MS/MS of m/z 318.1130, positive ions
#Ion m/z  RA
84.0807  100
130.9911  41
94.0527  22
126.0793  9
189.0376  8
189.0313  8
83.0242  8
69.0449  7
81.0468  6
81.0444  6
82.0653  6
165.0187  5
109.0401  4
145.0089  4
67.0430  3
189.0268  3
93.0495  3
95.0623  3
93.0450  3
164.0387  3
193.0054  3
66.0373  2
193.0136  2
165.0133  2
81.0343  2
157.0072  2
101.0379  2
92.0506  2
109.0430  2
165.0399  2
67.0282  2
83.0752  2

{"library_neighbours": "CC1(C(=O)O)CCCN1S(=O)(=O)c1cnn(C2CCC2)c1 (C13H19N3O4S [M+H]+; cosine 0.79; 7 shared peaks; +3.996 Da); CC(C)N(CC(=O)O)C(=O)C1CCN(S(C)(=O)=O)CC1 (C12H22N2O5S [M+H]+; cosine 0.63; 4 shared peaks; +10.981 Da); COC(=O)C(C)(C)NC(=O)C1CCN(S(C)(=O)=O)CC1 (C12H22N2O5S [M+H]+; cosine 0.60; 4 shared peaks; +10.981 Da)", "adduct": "[M+H]+", "formula": "C12H19N3O5S", "fragments": "189.0313 C6H9N2O3S+, 130.9911 C3H3N2O2S+, 126.0793 C6H10N2O+, 94.0527 C5H6N2+, 84.0807 C5H10N+, 82.0653 C5H8N+, 81.0444 C4H5N2+, 69.0449 C3H5N2+", "rdbe": "5", "smiles": "COCCn1cc(S(=O)(=O)N2CCCCC2C(=O)O)cn1", "instrument": "Bruker timsTOF Pro 2", "collision_energy": "60 eV", "ccs": "170.7"}
